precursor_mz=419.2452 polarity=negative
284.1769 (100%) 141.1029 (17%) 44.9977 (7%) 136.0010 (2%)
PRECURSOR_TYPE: [M-H]-. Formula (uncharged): C25H32N4O2. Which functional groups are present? amide; benzene ring; indole; piperidine. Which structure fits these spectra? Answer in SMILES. Cc1[nH]c(C(=O)N2CCC(CC(=O)NCCc3c[nH]c4ccccc34)CC2)c(C)c1C. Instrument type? Orbitrap ID-X. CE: NCE 45.
